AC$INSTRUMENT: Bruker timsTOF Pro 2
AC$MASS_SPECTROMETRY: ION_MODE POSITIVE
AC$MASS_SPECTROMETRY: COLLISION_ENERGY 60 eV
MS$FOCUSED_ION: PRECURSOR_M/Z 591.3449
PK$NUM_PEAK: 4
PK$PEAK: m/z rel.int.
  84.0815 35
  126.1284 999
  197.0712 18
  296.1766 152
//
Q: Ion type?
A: [2M+H]+
Q: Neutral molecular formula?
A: C18H21N3O
Q: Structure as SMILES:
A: c1ccc2c(=O)c(C#N)cn(CCN3CCC(C)CC3)c2c1
